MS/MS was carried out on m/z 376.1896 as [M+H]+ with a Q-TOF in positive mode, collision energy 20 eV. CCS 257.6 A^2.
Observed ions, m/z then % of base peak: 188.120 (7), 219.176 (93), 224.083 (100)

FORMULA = C19H26ClN5O
FRAGMENTS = 224.083 C12H15ClNO+
SMILES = CC(NC1CCOC1c1ccc(Cl)cc1)c1nnnn1C1CCCCC1
